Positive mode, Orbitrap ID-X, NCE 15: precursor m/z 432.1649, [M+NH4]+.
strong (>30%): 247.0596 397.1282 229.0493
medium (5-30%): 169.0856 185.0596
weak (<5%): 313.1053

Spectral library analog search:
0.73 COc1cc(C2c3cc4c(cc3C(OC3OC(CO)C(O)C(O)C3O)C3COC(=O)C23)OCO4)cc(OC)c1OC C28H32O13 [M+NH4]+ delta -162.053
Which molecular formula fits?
C22H22O8
Calculated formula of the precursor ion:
C22H26NO8+
Assigned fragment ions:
397.1282 C22H21O7+, 247.0596 C13H11O5+, 229.0493 C13H9O4+
Compound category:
Podophyllotoxins
What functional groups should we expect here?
lactone; alcohol; methoxy; benzene ring
Structure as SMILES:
COc1cc(C2c3cc4c(cc3C(O)C3COC(=O)C23)OCO4)cc(OC)c1OC
Q: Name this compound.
podophyllotoxin
Which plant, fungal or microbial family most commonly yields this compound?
Berberidaceae
